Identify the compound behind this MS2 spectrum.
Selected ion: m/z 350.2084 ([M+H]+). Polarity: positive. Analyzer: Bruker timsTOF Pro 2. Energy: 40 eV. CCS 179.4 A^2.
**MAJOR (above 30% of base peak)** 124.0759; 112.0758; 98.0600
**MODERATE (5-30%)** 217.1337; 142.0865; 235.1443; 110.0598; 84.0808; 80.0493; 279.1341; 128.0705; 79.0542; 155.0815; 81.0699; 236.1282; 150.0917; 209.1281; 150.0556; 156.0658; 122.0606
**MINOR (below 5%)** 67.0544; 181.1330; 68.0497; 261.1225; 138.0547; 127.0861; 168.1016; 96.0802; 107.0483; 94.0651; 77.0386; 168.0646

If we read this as [M+H]+, the neutral should be 350.2084 - 1.0073 = 349.2011 Da.
29 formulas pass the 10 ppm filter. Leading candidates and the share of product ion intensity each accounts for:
C11H27N9O2S +0.8 ppm, 95%
C16H32NO5P -2.0 ppm, 87%
C18H27N3O4 +2.8 ppm, 100%
C12H28N7O3P +5.7 ppm, 99%
C11H24FN9O3 +7.2 ppm, 100%
Result: C18H27N3O4 (+2.8 ppm, RDBE 7). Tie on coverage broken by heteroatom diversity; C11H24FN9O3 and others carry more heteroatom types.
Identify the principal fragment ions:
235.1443 C13H19N2O2+, loss of C5H9NO2
217.1337 C13H17N2O+, loss of C5H11NO3
142.0865 C7H12NO2+, loss of C11H16N2O2
124.0759 C7H10NO+, loss of C11H18N2O3
112.0758 C6H10NO+, loss of C12H18N2O3
110.0598 C6H8NO+, loss of C12H20N2O3
98.0600 C5H8NO+, loss of C13H20N2O3
84.0808 C5H10N+, loss of C13H18N2O4; tetrahydropyridinium (piperidine type)
80.0493 C5H6N+, loss of C13H22N2O4
Correct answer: O=C(O)C1CC2CCC1N2C(=O)C1CCN(C(=O)N2CCCC2)CC1 with formula C18H27N3O4
